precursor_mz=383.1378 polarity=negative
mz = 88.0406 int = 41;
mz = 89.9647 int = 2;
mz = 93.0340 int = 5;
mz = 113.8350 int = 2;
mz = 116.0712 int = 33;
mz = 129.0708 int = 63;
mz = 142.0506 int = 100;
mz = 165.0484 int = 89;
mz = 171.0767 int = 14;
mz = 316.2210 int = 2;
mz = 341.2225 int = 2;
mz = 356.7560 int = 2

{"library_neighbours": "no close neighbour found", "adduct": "[M+HCOO]-", "candidate_formulas": "C17H23ClN2O3 (-0.4 ppm), C16H20F2N4S (+5.7 ppm), C15H22ClF3N2O (+6.9 ppm), C12H23FN4O4S (-8.3 ppm); 52 CHNOPSFCl formulas within 10 ppm", "formula": "C17H23ClN2O3", "smiles": "O=C(NCC1(O)CCOC1)NCC1(c2ccccc2Cl)CCC1", "instrument": "Bruker timsTOF Pro 2", "collision_energy": "40 eV", "ccs": "187.1"}
